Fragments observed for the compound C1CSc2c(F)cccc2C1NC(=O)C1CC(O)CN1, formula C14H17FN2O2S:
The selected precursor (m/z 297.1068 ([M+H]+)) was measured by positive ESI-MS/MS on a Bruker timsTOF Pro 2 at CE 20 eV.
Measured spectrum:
peak,Product m/z,Intensity [%]
1,85.0767,2
2,86.0605,30
3,131.0825,42
4,134.0538,2
5,167.0335,100
6,169.0287,5
7,297.1075,15
CCS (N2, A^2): 171.1
